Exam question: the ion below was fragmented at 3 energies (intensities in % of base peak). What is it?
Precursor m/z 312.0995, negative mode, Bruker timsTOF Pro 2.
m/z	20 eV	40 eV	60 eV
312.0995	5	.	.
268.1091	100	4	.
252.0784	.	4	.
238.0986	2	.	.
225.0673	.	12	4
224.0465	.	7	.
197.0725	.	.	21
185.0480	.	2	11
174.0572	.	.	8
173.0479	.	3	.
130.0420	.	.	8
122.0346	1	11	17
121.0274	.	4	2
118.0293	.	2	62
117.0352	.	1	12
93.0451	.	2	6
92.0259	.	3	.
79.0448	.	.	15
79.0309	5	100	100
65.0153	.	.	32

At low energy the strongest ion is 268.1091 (C15H14N3O2-), but at high energy 79.0309 (C4H3N2-) outgrows it.
Which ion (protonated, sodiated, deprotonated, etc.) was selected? [M-H]-
Which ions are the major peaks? 268.1091 C15H14N3O2-; 225.0673 C13H9N2O2-; 122.0346 C5H4N3O-; 117.0352 C8H5O-; 79.0309 C4H3N2-
Assigned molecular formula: C16H15N3O4
Please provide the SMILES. COc1ccc(C2(NC(=O)c3cnc(C(=O)O)cn3)CC2)cc1
